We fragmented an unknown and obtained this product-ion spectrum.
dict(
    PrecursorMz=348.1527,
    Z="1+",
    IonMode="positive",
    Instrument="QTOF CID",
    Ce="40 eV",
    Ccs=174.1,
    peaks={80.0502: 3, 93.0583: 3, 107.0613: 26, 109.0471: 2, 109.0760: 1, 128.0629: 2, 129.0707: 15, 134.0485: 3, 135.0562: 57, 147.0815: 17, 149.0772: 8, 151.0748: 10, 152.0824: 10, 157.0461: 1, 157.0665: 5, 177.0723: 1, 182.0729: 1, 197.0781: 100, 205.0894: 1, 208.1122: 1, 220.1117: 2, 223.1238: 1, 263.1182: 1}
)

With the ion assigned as [M+H]+, the free molecule has mass 348.1527 - 1.0073 = 347.1454.
Note: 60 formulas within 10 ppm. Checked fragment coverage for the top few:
C19H23FNO2P +1.1 ppm, 100%
C18H19F2N3O2 +2.6 ppm, 100%
C18H22FN3OS -3.9 ppm, 100%
C11H22N7O4P -4.8 ppm, 100%
The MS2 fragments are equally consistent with C18H19F2N3O2 and with C11H22N7O4P; C18H19F2N3O2 is the formula (+2.6 ppm, RDBE 10).
Diagnostic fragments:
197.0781 C11H11F2O+, loss of C7H9N3O
152.0824 C7H10N3O+, loss of C11H10F2O
Product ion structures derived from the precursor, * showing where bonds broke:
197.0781 *C1CCCc2cc(OC(F)F)ccc21
152.0824 *NC(=O)NCc1ccncc1
The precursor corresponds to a C18H19F2N3O2 species with structure O=C(NCc1ccncc1)NC1CCCc2cc(OC(F)F)ccc21.
Some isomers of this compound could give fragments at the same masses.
